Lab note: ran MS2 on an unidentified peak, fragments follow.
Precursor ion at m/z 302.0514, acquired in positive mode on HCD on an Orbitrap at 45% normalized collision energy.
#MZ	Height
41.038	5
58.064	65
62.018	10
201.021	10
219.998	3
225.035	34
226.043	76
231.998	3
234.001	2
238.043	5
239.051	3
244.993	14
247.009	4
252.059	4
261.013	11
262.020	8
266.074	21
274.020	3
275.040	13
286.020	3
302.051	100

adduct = [M+H]+
formula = C15H12ClN3S
groups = benzene ring, thiophene, pyrimidine, aryl chloride
smiles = Clc1ccccc1-c1csc2ncnc(NC3CC3)c12
